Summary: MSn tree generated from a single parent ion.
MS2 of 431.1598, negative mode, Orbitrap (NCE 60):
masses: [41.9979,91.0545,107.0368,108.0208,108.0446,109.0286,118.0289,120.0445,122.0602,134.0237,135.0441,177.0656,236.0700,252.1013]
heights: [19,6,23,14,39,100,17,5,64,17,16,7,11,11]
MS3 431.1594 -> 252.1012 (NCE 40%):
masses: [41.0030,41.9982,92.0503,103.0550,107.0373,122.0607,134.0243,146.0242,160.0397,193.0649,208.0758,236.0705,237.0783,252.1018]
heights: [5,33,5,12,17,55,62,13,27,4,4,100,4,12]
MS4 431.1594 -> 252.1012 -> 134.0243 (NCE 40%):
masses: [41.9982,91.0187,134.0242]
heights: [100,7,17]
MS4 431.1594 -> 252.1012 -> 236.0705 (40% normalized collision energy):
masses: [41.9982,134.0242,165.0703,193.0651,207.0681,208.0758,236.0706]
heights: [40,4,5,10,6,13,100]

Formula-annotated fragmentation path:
C25H23N2O5- -(C9H9NO3)-> C16H14NO2- -(C9H10)-> C7H4NO2-
C25H23N2O5- -(C9H9NO3)-> C16H14NO2- -(CH4)-> C15H10NO2-
Adduct	[M-H]-
Formula	C25H24N2O5
Smiles	C1Oc2ccccc2OC1C(=O)NC(Cc1ccccc1)C(=O)Nc1cccc(OC)c1
Name	EiM08-08788
